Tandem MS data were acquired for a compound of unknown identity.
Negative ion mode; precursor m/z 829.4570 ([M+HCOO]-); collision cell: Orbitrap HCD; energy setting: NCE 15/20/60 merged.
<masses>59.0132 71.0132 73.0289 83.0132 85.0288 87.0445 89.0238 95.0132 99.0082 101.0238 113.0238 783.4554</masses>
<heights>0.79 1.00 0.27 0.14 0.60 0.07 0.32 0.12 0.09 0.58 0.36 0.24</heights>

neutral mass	784.4609
precursor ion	C42H69O16-
fragments	85.0288 C4H5O2-, 71.0132 C3H3O2-, 59.0132 C2H3O2-
diagnostic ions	113.0238 = hexuronic-acid or hexose ring fragment, 59.0132 = acetate or sugar cross-ring ion
formula	C41H68O14
rdbe	8
class	Lipids and lipid-like molecules > Steroids and steroid derivatives
groups	alcohol, glycoside, steroid-type tetracycle
smiles	C1C(O)C2C(C)(C)C(OC3OCC(O)C(O)C3O)CCC23CC32CCC3(C)C(C4(C)CCC(C(C)(C)OC5OC(CO)C(O)C(O)C5O)O4)C(O)CC3(C)C12
name	Isoastragaloside IV
